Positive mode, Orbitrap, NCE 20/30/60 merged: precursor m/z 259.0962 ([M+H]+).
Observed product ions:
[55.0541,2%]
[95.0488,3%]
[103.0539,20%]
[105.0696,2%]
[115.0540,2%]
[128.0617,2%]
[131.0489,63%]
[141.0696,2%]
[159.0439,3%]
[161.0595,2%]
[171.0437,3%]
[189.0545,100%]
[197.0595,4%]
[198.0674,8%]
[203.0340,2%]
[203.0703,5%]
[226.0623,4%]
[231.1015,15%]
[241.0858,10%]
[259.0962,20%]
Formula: C15H14O4
Smiles: C=C(C)C(=O)Cc1c(OC)ccc2ccc(=O)oc12
Name: Murrayone
Main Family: Rutaceae
